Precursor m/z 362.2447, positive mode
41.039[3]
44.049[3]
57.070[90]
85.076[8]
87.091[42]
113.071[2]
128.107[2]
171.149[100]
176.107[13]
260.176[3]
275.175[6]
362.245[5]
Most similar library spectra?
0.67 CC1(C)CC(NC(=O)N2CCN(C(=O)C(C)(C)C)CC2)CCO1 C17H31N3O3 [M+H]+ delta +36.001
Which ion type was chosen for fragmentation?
[M+H]+
Formula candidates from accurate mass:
C20H31N3O3 (+2.4 ppm), C19H36ClNO3 (-2.6 ppm), C10H29F2N9O3 (+3.5 ppm), C18H28FN7 (-4.4 ppm), C15H32ClN7O (+4.8 ppm); 9 CHNOPSFCl formulas within 5 ppm
Formula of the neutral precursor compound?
C20H31N3O3
Suggested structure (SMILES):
COc1cccc(CCCNC(=O)N2CCN(C(=O)C(C)(C)C)CC2)c1
Name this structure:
4-(2,2-dimethylpropanoyl)-N-[3-(3-methoxyphenyl)propyl]piperazine-1-carboxamide
Instrument:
Orbitrap ID-X, MSn scans merged into one pseudo-MS2
CE:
stepped or merged NCE 20/30/40/60
